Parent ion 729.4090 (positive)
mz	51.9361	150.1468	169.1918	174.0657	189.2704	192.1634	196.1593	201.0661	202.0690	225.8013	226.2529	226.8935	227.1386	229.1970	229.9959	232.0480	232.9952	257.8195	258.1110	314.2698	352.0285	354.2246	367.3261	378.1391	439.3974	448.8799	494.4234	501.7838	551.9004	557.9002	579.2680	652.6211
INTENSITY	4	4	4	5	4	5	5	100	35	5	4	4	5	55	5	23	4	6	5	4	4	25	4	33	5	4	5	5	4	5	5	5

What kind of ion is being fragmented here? [2M+Na]+. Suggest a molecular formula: C21H27N3O2. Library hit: 5-(2,5-dimethyl-3-phenylpyrrolidine-1-carbonyl)-4-ethyl-2-methyl-1H-pyrrole-3-carboxamide. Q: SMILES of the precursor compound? c1cccc(C2CC(C)N(C(=O)c3[nH]c(C)c(C(N)=O)c3CC)C2C)c1. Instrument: Bruker timsTOF Pro 2. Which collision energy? 60 eV. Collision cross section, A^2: 270.9.
